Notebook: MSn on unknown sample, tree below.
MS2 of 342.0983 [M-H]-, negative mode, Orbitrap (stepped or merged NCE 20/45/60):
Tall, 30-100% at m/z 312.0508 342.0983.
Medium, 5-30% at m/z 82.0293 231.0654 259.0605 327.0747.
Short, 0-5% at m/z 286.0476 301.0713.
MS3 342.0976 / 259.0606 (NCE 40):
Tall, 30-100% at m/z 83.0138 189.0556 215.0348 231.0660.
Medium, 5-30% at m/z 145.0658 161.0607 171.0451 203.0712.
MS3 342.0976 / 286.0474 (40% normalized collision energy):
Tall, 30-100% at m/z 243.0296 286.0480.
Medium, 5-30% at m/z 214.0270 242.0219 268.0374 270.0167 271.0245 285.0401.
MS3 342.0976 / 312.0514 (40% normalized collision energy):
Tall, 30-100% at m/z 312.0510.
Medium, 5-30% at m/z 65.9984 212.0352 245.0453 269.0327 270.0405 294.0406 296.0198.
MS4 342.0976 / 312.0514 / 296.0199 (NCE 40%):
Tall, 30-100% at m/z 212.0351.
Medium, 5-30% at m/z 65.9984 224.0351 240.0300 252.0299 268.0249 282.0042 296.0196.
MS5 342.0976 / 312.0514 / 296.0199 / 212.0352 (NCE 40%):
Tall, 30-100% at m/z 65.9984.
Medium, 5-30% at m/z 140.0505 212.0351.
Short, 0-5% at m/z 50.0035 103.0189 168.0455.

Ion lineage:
C18H16NO6-, minus C4H5NO gives C14H11O5-
C18H16NO6-, minus C3H6N gives C15H10O6-
C18H16NO6-, minus C2H6 gives C16H10NO6-, minus CH4 gives C15H6NO6-
So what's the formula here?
C18H17NO6
Can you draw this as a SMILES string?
CC(=O)c1c(O)c(C)c(O)c2c1OC1=CC(=O)C(=C(C)N)C(=O)C12C
What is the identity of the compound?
Usenamine A
Literature-reported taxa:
Dolichousnea longissima
